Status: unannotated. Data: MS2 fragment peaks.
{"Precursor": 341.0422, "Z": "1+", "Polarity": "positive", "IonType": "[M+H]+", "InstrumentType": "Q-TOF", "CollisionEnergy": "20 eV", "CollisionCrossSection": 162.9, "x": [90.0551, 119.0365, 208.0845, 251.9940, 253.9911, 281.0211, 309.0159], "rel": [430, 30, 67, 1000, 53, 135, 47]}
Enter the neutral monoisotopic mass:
340.0341
Parent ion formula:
C11H12F3N2O5S+
Label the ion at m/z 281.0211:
C9H8F3N2O3S+
Deduce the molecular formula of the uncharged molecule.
C11H11F3N2O5S
Give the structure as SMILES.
COC(=O)CNC(=O)c1ccccc1NS(=O)(=O)C(F)(F)F
Identify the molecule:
methyl 2-{[2-(trifluoromethanesulfonamido)phenyl]formamido}acetate
